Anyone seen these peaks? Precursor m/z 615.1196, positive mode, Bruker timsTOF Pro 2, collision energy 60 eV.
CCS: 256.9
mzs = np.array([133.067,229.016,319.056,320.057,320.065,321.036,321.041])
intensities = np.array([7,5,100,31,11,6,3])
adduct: [2M+Na]+
formula: C13H16N2O2S2
precursor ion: C26H32N4NaO4S4+
smiles: O=S1(=O)NC(CSC2CCCC2)=Nc2ccccc21
